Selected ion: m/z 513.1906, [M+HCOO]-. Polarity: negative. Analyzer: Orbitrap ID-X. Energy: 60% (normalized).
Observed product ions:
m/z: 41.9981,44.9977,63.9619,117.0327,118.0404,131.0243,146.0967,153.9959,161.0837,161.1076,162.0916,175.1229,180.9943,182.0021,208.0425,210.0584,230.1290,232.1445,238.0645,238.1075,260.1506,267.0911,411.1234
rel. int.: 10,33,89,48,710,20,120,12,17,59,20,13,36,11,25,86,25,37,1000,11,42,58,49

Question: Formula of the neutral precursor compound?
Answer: C23H28N6O3S
Question: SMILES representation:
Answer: c1ccc2[nH]cc(CCNC(=O)CN(C)S(=O)(=O)c3ccc4c(c3)nnn4C(C)CC)c2c1
